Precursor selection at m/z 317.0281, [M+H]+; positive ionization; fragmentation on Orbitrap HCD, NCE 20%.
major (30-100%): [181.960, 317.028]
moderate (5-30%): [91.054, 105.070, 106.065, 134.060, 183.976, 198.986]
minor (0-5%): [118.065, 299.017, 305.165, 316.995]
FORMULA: C15H13BrN2O
GROUPS: amide, benzene ring, aryl bromide
SMILES: O=C(Cc1ccccc1)NN=Cc1ccc(Br)cc1
NAME: N'-(4-bromobenzylidene)-2-phenylacetohydrazide
